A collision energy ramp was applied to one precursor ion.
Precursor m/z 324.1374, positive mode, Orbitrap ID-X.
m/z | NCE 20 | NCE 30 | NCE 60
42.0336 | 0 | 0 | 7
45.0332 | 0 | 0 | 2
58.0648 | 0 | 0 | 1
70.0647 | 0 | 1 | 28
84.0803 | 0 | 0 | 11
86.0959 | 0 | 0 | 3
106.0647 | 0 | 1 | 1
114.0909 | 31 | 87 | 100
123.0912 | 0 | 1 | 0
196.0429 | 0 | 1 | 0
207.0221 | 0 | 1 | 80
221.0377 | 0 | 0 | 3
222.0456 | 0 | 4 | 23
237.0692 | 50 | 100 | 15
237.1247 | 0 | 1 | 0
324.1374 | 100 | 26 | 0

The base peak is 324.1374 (C15H22N3O3S+) when the collision energy is low and 114.0909 (C6H12NO+) when it is high.
Precursor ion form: [M+H]+
Fragment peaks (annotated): 237.0692 C11H13N2O2S+, 222.0456 C10H10N2O2S+, 207.0221 C9H7N2O2S+, 114.0909 C6H12NO+, 84.0803 C5H10N+, 70.0647 C4H8N+
Formula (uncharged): C15H21N3O3S
Suggested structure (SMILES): COc1ccc(OC)c2sc(NCCN3CCOCC3)nc12
